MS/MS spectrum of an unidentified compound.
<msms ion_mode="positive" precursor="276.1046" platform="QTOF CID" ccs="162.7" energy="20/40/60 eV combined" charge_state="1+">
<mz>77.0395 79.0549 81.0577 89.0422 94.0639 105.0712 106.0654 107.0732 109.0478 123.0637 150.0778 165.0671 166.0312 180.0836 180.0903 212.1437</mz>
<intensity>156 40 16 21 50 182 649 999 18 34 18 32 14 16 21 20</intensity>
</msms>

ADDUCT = [M+H]+
FORMULA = C15H17NO2S
SMILES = Cc1ccc(S(=O)(=O)Nc2ccccc2C)c(C)c1
